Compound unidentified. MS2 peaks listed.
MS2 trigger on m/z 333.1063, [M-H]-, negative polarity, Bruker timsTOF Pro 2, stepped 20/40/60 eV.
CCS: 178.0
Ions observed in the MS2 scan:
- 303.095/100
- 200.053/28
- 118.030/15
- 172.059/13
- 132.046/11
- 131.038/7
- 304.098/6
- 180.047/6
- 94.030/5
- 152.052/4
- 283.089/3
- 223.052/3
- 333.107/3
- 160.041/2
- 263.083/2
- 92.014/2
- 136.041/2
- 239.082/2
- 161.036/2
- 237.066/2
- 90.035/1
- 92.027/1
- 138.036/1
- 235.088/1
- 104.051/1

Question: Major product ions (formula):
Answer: 303.095 C16H13F2N2O2-; 132.046 C8H6NO-; 118.030 C7H4NO-
Question: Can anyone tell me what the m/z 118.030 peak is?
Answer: C7H4NO-
Question: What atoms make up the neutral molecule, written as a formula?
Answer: C17H16F2N2O3
Question: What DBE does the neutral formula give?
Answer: 10
Question: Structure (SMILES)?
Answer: O=C(NC1(c2ccccc2)COC1)c1cccc(OCC(F)F)n1
